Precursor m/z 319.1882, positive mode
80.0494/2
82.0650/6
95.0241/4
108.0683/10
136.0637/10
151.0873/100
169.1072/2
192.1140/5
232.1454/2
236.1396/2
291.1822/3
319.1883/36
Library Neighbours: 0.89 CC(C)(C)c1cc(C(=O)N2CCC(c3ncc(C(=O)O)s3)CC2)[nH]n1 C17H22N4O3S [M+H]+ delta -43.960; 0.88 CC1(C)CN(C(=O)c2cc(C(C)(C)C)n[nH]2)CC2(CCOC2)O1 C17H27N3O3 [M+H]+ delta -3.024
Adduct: [M+H]+
Neutral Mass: 318.1804
Formula: C15H22N6O2
Smiles: C1(O)(Cn2ccnn2)CCN(C(=O)c2cc(C(C)(C)C)n[nH]2)C1
Instrument: Bruker timsTOF Pro 2
Collision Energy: 20/40/60 eV combined
Ccs: 177.2
